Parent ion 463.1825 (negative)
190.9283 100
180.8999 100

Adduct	[M+Cl]-
Candidate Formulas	C22H26F2N6O (-1.2 ppm), C18H38Cl2N4OS (-2.9 ppm), C14H33FN8O2S2 (-4.9 ppm); 60 CHNOPSFCl formulas within 5 ppm
Formula	C22H26F2N6O
Instrument	Orbitrap ID-X
Collision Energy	NCE 20%
